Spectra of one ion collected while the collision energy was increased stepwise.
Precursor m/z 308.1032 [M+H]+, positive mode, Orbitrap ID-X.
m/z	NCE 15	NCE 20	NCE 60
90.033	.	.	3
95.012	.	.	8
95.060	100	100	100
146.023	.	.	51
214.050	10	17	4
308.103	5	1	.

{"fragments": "214.050 C12H8NO3+, 146.023 C8H4NO2+, 95.060 C5H7N2+", "formula": "C17H13N3O3", "smiles": "c1(C(=O)Nc2ccccc2C(=O)Nc2ccncc2)ccco1"}
